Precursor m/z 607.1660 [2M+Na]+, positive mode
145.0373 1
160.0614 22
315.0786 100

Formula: C14H16N2O3S
Groups: methoxy; sulfonamide; benzene ring; pyridine
Smiles: COc1ccc(C)nc1NS(=O)(=O)Cc1ccccc1
Instrument: Bruker timsTOF Pro 2
Collision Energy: stepped 20/40/60 eV
Ccs: 226.6
